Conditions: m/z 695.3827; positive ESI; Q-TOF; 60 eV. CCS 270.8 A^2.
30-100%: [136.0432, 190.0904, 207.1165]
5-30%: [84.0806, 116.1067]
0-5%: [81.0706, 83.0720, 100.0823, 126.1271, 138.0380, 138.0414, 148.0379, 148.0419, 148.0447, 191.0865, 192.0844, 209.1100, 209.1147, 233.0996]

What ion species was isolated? [2M+H]+
Neutral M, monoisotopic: 347.1879
Characteristic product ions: 84.0806 = tetrahydropyridinium (piperidine type)
Deduce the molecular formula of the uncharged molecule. C15H29N3O4S
Anyone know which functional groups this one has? alcohol; sulfonamide; urea; piperidine
Annotated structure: CCCS(=O)(=O)N1CCC(NC(=O)NC2CCC(O)CC2)CC1
